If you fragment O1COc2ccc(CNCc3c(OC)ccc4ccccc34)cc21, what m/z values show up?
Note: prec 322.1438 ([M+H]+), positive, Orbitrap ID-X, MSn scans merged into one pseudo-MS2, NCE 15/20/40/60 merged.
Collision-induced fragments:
63.023 7 C5H3+
65.038 8 C5H5+
89.038 11 C7H5+
91.054 5 C7H7+
115.054 97 C9H7+
128.062 4 C10H8+
141.070 100 C11H9+
143.085 7 C11H11+
171.080 97 C12H11O+
